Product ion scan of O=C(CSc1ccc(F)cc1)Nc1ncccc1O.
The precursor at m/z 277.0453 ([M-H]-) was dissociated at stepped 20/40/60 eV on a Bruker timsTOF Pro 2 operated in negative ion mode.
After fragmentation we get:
(109.0407) 1.000
(127.0029) 0.770
(166.9982) 0.076
